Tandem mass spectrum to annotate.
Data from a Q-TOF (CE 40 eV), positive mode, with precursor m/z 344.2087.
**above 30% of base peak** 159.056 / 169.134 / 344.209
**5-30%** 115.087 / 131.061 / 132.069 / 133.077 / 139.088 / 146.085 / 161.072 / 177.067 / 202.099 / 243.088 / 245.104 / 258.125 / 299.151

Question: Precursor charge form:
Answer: [M+H]+
Question: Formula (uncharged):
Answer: C18H25N5O2
Question: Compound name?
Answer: N,N,3,3-tetramethyl-4-{3-methylimidazo[1,5-a]pyridine-6-carbonyl}piperazine-1-carboxamide
Question: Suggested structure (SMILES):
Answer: Cc1ncc2ccc(C(=O)N3CCN(C(=O)N(C)C)CC3(C)C)cn12
